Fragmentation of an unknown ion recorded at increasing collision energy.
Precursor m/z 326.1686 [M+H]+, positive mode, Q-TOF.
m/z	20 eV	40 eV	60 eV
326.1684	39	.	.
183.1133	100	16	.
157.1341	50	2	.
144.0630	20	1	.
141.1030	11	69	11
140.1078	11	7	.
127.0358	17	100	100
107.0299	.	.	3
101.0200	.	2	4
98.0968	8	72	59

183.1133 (C9H15N2O2+) dominates at low energy and 127.0358 (C7H5F2+) at high energy.
Q: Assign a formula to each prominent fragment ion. 183.1133 C9H15N2O2+, 157.1341 C8H17N2O+, 144.0630 C7H8F2N+, 141.1030 C7H13N2O+, 140.1078 C8H14NO+, 127.0358 C7H5F2+, 98.0968 C6H12N+. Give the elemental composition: C16H21F2N3O2. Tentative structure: C(NC(=O)NCC1CCN(C(C)=O)CC1)c1cc(F)ccc1F. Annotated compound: 3-[(1-acetylpiperidin-4-yl)methyl]-1-[(2,5-difluorophenyl)methyl]urea.
